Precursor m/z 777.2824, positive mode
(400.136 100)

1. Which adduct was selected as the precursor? [2M+Na]+
2. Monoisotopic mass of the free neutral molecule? 377.1463
3. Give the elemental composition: C18H18F3N5O
4. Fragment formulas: 400.136 C18H18F3N5NaO+
5. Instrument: Bruker timsTOF Pro 2
6. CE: stepped 20/40/60 eV
7. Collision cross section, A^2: 266.1
